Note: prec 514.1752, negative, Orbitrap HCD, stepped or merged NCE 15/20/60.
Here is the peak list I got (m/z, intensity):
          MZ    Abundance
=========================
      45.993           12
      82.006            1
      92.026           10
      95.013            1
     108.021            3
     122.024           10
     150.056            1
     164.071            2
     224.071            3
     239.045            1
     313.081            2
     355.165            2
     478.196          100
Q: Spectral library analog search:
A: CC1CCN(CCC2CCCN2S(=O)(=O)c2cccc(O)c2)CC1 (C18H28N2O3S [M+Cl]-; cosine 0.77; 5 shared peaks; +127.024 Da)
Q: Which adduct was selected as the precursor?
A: [M+Cl]-
Q: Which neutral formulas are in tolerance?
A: C26H29N3O6 (+0.3 ppm), C20H38N3O4PS2 (+3.5 ppm), C16H36ClF2N7OS2 (-4.5 ppm), C17H34N7O5PS (-4.5 ppm); 111 CHNOPSFCl formulas within 5 ppm
Q: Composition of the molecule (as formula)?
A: C26H29N3O6
Q: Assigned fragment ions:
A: 478.196 C26H28N3O6-; 122.024 C6H4NO2-; 45.993 NO2-
Q: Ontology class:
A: Pyridines and derivatives / Hydropyridines
Q: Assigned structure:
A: COC(=O)C1=C(C)NC(C)=C(C(=O)OCCN(C)Cc2ccccc2)C1c1cccc([N+](=O)[O-])c1
Q: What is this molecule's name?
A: Nicardipine
